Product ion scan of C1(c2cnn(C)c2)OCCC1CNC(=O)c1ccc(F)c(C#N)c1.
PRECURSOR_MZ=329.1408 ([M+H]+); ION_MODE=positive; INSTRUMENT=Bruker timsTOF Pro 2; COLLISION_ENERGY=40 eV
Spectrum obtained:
DOMINANT, above 30% of base peak:
148.021,153.103,165.103
INTERMEDIATE, 5-30%:
83.051,95.061,123.092,135.092,147.092
Collision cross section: 185.9
